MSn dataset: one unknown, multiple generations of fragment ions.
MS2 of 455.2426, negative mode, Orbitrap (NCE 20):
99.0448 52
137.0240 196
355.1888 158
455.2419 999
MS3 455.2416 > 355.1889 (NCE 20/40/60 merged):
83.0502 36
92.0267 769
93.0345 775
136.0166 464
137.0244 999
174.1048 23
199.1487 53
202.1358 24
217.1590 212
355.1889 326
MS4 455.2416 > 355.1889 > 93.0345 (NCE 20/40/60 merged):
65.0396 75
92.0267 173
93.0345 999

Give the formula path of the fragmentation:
C27H35O6- -(C5H8O2)-> C22H27O4- -(C16H22O3)-> C6H5O-
Precursor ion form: [M-H]-. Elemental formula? C27H36O6. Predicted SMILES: CC=C(C)C(=O)OC1C=C(C)CC(OC(=O)c2ccc(O)cc2)C2C1(C)CCC2(O)C(C)C. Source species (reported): Ferula communis, Ferula vesceritensis.
